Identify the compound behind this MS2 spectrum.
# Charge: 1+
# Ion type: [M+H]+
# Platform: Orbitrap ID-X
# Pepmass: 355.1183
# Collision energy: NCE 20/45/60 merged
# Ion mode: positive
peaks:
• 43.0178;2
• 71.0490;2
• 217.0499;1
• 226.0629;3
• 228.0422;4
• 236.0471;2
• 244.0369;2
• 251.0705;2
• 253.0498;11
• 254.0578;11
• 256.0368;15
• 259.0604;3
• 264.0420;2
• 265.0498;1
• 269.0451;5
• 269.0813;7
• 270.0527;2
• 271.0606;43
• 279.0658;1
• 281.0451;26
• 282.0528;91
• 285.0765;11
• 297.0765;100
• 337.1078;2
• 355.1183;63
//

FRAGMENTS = 297.0765 C17H13O5+, 285.0765 C16H13O5+, 282.0528 C16H10O5+, 281.0451 C16H9O5+, 271.0606 C15H11O5+, 256.0368 C14H8O5+, 254.0578 C15H10O4+, 253.0498 C15H9O4+
FORMULA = C20H18O6
CLASS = 1-benzopyrans
SMILES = COc1cccc2oc3cc4c(c(O)c3c(=O)c12)C1CCCC(C)(O4)O1
NAME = Chaetoxanthone B
